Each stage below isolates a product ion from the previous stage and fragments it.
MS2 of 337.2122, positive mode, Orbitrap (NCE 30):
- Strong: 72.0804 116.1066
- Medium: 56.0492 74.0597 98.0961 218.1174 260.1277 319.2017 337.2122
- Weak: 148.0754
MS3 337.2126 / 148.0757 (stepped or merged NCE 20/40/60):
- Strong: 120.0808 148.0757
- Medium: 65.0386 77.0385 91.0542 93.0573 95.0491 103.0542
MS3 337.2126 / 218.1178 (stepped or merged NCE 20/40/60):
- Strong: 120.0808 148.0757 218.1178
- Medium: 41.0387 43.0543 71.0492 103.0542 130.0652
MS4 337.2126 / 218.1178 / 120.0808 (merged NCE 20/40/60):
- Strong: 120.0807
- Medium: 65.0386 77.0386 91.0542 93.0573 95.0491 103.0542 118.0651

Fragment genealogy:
C18H29N2O4+, minus C9H19NO3 gives C9H10NO+
C18H29N2O4+, minus C5H13NO2 gives C13H16NO2+, minus C5H6O2 gives C8H10N+
What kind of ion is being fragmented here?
[M+H]+
Give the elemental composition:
C18H28N2O4
Classification:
Carbonyl compounds
Structure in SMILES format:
CCCC(=O)Nc1ccc(OCC(O)CNC(C)C)c(C(C)=O)c1
Identify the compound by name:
acebutolol
